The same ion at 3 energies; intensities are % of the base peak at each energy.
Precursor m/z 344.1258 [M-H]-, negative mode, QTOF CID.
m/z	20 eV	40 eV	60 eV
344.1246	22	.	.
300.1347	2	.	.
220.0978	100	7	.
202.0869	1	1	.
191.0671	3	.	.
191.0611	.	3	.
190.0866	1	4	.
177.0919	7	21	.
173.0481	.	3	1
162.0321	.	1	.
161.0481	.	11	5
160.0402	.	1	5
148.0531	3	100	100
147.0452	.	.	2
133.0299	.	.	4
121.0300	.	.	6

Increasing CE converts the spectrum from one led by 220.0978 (C12H14NO3-) to one led by 148.0531 (C7H6N3O-).
- Interpreted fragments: 220.0978 C12H14NO3-; 177.0919 C11H13O2-; 161.0481 C9H7NO2-; 148.0531 C7H6N3O-
- What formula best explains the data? C17H19N3O5
- Deduced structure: CCOc1ccc2c(c1)CC(C(=O)Nc1ccn(CC(=O)O)n1)CO2
